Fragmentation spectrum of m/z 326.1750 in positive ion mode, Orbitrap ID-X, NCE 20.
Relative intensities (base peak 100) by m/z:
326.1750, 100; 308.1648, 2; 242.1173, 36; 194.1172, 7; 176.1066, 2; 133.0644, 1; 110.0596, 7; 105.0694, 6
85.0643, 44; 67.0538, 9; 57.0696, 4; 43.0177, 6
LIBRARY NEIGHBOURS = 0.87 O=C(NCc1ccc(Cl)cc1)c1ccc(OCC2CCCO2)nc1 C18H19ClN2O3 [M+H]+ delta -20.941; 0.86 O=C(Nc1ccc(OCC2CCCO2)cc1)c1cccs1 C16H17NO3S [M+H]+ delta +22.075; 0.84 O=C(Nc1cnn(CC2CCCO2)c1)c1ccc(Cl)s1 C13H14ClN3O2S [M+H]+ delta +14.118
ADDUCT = [M+H]+
FORMULA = C20H23NO3
FRAGMENTS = 242.1173 C15H16NO2+; 194.1172 C11H16NO2+; 110.0596 C6H8NO+; 105.0694 C8H9+; 85.0643 C5H9O+; 67.0538 C5H7+; 57.0696 C4H9+; 43.0177 C2H3O+
SMILES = O=C(CCc1ccccc1)Nc1ccc(OCC2CCCO2)cc1
NAME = N-[4-(oxolan-2-ylmethoxy)phenyl]-3-phenylpropanamide
